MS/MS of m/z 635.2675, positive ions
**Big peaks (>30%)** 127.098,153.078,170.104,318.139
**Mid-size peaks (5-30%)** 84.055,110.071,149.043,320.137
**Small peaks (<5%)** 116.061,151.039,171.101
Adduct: [2M+H]+
Formula: C15H19N5OS
Precursor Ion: C30H39N10O2S2+
Smiles: CC(NC(=O)NC1CCSc2ccccc21)c1nncn1C
Instrument: Bruker timsTOF Pro 2
Collision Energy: 20/40/60 eV combined
Ccs: 238.0
